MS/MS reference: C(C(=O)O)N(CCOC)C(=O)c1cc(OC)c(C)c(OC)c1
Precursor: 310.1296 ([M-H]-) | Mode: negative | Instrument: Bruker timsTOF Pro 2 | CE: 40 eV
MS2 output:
strong (>30%): 136.053 [C8H8O2-] 204.066 [C11H10NO3-]
medium (5-30%): 147.044 [C9H7O2-] 151.075 [C9H11O2-] 189.042 203.058 218.082 [C12H12NO3-]
